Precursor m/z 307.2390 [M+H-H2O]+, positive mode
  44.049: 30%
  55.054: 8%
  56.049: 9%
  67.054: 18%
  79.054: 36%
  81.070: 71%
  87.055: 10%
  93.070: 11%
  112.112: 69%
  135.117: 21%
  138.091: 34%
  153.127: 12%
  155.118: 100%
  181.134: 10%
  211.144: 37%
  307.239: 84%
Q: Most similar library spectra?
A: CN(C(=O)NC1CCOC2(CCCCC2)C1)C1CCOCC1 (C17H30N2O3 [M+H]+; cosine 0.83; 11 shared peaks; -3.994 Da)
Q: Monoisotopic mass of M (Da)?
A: 324.2413
Q: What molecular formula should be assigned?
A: C18H32N2O3
Q: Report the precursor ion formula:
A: C18H31N2O2+
Q: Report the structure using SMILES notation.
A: CN(CC1(O)CCCC1)C(=O)NC1CCOC2(CCCCC2)C1
Q: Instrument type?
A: Orbitrap ID-X, MSn scans merged into one pseudo-MS2
Q: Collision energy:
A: stepped or merged NCE 20/30/40/60
